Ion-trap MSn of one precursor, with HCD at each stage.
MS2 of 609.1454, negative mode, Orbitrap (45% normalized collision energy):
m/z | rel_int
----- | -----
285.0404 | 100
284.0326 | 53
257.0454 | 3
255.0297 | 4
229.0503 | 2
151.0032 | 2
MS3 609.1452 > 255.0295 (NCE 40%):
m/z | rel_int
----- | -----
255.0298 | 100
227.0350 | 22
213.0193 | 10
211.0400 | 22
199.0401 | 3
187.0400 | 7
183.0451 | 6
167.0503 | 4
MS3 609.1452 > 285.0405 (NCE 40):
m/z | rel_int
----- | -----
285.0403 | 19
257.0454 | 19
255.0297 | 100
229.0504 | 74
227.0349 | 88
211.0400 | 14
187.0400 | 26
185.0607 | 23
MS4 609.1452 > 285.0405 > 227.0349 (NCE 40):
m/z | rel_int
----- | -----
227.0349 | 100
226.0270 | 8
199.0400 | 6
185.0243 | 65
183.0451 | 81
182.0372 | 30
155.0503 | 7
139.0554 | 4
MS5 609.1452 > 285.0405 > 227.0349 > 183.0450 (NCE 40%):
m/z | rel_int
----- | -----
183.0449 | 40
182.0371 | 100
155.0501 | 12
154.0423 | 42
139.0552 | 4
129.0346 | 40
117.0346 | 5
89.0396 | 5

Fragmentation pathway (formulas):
C27H29O16- -(C13H22O11)-> C14H7O5-
C27H29O16- -(C12H20O10)-> C15H9O6- -(C2H2O2)-> C13H7O4- -(CO2)-> C12H7O2-
1. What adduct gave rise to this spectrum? [M-H]-
2. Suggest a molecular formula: C27H30O16
3. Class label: Flavonoids
4. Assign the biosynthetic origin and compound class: Shikimates and Phenylpropanoids / Flavonoids
5. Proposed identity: Kaempferol 3-O-gentiobioside
6. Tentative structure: O=c1c(OC2OC(COC3OC(CO)C(O)C(O)C3O)C(O)C(O)C2O)c(-c2ccc(O)cc2)oc2cc(O)cc(O)c12
7. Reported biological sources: Senna alata, Tribulus terrestris, Meconopsis horridula, Meconopsis grandis and 4 more
